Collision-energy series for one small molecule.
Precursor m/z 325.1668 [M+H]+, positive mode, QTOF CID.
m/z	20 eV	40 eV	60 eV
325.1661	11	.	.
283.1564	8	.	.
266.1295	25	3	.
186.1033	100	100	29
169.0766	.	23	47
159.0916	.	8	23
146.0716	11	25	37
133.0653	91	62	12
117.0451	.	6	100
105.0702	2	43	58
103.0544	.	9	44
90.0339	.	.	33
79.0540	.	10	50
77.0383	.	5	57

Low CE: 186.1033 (C11H12N3+) most intense. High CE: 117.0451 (C7H5N2+) most intense.
FRAGMENTS: 266.1295 C16H16N3O+, 186.1033 C11H12N3+, 169.0766 C11H9N2+, 159.0916 C10H11N2+, 146.0716 C8H8N3+, 133.0653 C9H9O+, 117.0451 C7H5N2+, 105.0702 C8H9+
FORMULA: C18H20N4O2
NAME: N-({5-[1-(3-cyano-6-methylpyridin-2-yl)pyrrolidin-2-yl]furan-2-yl}methyl)acetamide
SMILES: CC(=O)NCc1ccc(C2CCCN2c2nc(C)ccc2C#N)o1
